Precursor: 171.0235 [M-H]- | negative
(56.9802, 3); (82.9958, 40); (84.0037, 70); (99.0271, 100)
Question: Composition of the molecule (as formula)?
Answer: C6H8N2O2S
Question: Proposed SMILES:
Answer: CC(C)c1nnsc1C(=O)O
Question: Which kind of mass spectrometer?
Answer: Orbitrap ID-X, MSn scans merged into one pseudo-MS2
Question: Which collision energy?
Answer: merged NCE 15/20/40/60
